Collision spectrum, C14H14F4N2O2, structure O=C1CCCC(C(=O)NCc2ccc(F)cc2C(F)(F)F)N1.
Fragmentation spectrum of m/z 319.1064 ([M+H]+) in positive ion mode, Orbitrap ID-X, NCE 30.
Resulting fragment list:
m/z 98.0597|100 177.0320|28 194.0584|12 84.0807|8 190.0317|4 70.0648|4 55.0176|4 319.1062|3
